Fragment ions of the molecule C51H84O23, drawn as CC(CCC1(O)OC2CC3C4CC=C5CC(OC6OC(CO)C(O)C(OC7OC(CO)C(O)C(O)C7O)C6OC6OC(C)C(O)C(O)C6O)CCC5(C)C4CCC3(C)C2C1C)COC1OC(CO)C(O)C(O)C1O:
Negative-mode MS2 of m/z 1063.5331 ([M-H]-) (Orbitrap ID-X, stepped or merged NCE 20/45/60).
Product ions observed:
Abundant (> 30 %)	71.0132; 89.0242; 101.0238; 113.0236; 299.0544
